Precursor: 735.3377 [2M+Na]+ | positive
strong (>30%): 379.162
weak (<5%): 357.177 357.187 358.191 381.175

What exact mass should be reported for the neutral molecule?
356.1736
Anyone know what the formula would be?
C20H24N2O4
Report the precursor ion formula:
C40H48N4NaO8+
Instrument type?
Bruker timsTOF Pro 2
Collision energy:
40 eV
CCS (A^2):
271.0
